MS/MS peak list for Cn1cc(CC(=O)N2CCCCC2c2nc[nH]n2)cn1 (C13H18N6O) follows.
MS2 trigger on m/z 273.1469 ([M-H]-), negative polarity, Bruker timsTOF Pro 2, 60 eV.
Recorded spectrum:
* (81.034 52)
* (94.040 43)
* (107.048 47)
* (139.139 2)
* (151.098 100)
